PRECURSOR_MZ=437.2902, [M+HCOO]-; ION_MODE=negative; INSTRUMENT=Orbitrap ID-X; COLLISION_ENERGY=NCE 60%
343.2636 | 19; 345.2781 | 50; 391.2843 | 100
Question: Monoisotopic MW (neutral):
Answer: 392.2927
Question: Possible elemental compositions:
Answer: C24H40O4 (-1.7 ppm), C25H41FS (+1.8 ppm), C22H39F3O2 (+4.5 ppm), C21H41FO5 (-4.6 ppm); 10 CHNOPSFCl formulas within 5 ppm
Question: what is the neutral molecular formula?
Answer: C24H40O4
Question: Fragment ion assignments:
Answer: 391.2843 C24H39O4-; 345.2781 C23H37O2-; 343.2636 C23H35O2-
Question: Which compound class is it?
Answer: Steroids and steroid derivatives / Bile acids, alcohols and derivatives
Question: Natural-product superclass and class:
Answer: Terpenoids; Steroids; Cholane steroids
Question: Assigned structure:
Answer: C12CC(O)C3(C)C(C(C)CCC(=O)O)CCC3C1CCC1CC(O)CCC12C
Question: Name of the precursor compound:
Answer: Deoxycholic acid
Question: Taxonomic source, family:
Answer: Hominidae
